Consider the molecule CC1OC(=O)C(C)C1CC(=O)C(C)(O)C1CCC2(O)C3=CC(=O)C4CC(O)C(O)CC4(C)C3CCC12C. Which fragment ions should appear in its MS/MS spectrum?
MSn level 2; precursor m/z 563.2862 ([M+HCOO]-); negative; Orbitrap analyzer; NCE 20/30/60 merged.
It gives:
S [30-100%]:
85.0291 [C4H5O2-] 273.1482 [C17H21O3-] 517.2783 [C29H41O8-]
M [5-30%]:
59.0135 [C2H3O2-] 71.0134 [C3H3O2-] 73.0291 [C3H5O2-] 249.1484 [C15H21O3-] 269.1011 301.1791 [C19H25O3-] 319.1890 [C19H27O4-] 401.1427 473.2886 [C28H41O6-]
